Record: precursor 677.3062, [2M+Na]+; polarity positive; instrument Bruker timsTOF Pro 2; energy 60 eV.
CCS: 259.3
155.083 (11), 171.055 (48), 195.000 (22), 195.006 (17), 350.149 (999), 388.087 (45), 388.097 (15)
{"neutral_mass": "327.1583", "formula": "C18H21N3O3", "precursor_ion": "C36H42N6NaO6+", "fragments": "171.055 C10H7N2O+", "smiles": "CCOC(=O)C1CCCN(C(=O)c2ccc(-n3cccn3)cc2)C1", "name": "ethyl 1-[4-(1H-pyrazol-1-yl)benzoyl]piperidine-3-carboxylate"}
